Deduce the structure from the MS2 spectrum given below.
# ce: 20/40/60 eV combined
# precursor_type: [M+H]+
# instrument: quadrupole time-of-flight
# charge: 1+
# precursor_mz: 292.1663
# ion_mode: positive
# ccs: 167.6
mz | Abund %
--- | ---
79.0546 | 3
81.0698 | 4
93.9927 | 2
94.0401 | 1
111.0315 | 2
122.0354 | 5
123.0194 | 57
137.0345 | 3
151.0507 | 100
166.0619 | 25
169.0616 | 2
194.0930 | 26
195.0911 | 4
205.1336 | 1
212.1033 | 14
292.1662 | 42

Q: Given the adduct [M+H]+, what is the neutral mass? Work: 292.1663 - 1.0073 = 291.1590 Da.
Considering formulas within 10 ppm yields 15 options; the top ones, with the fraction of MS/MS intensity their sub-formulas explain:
C8H21N9OS +0.2 ppm, 72%
C15H21N3O3 +2.5 ppm, 98%
C10H22ClN7O +5.5 ppm, 95%
Of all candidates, C15H21N3O3 explains the product ions best (+2.5 ppm, RDBE 7).
Taking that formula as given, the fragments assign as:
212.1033 C9H14N3O3+, loss of C6H8
194.0930 C9H12N3O2+, loss of C6H10O
166.0619 C7H8N3O2+, loss of C8H14O
151.0507 C7H7N2O2+, loss of C8H15NO
123.0194 C5H3N2O2+, loss of C10H19NO
Product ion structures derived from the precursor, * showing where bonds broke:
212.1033 *OCCN(*)C(=O)c1cnn2c1OCCC2
194.0930 *CCN(*)C(=O)c1cnn2c1OCCC2
166.0619 *N(*)C(=O)c1cnn2c1OCCC2
151.0507 *C(=O)c1cnn2c1OCCC2
The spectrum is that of 6-{5H,6H,7H-pyrazolo[3,2-b][1,3]oxazine-3-carbonyl}-9-oxa-6-azaspiro[4.5]decane, C15H21N3O3, SMILES O=C(c1cnn2c1OCCC2)N1CCOCC12CCCC2.
